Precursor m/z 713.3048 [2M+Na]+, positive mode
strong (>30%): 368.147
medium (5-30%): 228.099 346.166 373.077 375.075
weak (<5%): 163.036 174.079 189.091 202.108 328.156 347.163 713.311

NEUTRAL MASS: 345.1576
FORMULA: C19H23NO5
RDBE: 9
GROUPS: carboxylic acid; amide; benzene ring; pyrrolidine
SMILES: O=C(O)C1CCC(C(=O)N2CCCC2c2cccc3c2OCCO3)C1
NAME: rac-(1R,3S)-3-[2-(2,3-dihydro-1,4-benzodioxin-5-yl)pyrrolidine-1-carbonyl]cyclopentane-1-carboxylic acid
INSTRUMENT: Bruker timsTOF Pro 2
COLLISION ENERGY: 20/40/60 eV combined
CCS: 260.9
